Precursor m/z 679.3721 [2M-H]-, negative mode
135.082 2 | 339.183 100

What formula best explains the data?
C19H24N4O2
Assign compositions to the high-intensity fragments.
339.183 C19H23N4O2-
Which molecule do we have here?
2-hydroxy-4-(propan-2-yl)-N-[1-(pyridazin-3-yl)piperidin-4-yl]benzamide
Compound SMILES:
CC(C)c1ccc(C(=O)NC2CCN(c3cccnn3)CC2)c(O)c1
Instrument:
Bruker timsTOF Pro 2
Collision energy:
60 eV
Collision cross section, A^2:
257.5
